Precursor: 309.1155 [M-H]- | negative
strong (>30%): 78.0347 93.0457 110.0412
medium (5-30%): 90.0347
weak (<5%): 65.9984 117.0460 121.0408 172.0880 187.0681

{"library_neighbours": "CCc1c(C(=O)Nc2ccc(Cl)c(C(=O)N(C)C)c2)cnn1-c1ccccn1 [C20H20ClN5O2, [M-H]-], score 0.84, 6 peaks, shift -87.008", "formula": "C17H15FN4O", "fragments": "172.0880 C10H10N3-; 110.0412 C6H5FN-; 93.0457 C5H5N2-; 90.0347 C6H4N-; 78.0347 C5H4N-", "smiles": "CCc1c(C(=O)Nc2cccc(F)c2)cnn1-c1ccccn1", "instrument": "Orbitrap ID-X", "collision_energy": "NCE 60%"}
